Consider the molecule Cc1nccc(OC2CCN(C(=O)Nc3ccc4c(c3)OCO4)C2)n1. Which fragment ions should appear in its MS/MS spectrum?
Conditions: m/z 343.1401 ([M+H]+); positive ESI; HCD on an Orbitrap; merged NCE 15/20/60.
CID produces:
70.065 999
233.092 947
111.055 193
343.140 124
96.044 69
70.028 60
206.092 37
68.049 25
